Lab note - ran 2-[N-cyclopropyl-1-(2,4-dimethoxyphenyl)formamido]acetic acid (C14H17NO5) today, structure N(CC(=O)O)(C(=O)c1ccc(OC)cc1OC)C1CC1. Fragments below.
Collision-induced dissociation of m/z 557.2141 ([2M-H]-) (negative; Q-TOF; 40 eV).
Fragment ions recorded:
# low abundance, up to 5%
159.0318; 162.0557 [C9H8NO2-]; 186.0564 [C11H8NO2-]; 234.1147 [C13H16NO3-]
# less abundant, 5 to 30%
194.0811 [C10H12NO3-]
# abundant, over 30%
187.0635; 202.0877 [C12H12NO2-]; 278.1030 [C14H16NO5-]
Ion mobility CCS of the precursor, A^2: 226.2
